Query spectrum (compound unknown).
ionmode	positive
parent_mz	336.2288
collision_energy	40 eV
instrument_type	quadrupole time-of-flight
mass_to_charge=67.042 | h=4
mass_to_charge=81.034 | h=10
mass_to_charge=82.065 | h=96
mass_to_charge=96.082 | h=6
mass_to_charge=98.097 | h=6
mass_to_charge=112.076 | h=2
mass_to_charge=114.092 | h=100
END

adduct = [M+H]+
formula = C18H29N3O3
smiles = COC1CC(C(=O)N(Cc2ccco2)C2CCN(C)CC2)N(C)C1
